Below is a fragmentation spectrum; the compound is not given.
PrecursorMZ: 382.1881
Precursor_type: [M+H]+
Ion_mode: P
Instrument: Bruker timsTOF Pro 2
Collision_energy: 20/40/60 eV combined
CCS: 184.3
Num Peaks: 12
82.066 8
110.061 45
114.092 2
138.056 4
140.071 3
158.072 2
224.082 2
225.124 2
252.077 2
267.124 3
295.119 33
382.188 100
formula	C20H23N5O3
smiles	C1C(=O)N(CCN2CCOCC2)CC1c1nc(-c2cccc3[nH]ccc23)no1
